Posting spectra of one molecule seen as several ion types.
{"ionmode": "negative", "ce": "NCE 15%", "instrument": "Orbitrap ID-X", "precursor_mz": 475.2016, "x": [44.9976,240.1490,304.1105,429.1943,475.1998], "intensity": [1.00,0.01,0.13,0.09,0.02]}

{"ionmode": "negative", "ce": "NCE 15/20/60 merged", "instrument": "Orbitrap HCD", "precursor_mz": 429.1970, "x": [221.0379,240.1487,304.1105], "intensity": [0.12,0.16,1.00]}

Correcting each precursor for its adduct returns 430.2034 from 475.2016 as [M+HCOO]-; 430.2043 from 429.1970 as [M-H]-.
Assigned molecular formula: C22H30N4O3S. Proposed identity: N-CYCLOHEXYL-4-(4-METHYL-1,1-DIOXIDO-5-PHENYL-3-ISOTHIAZOLYL)-1,4-DIAZEPANE-1-CARBOXAMIDE. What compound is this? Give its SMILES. C1(c2ccccc2)=C(C)C(N2CCCN(C(=O)NC3CCCCC3)CC2)=NS1(=O)=O.
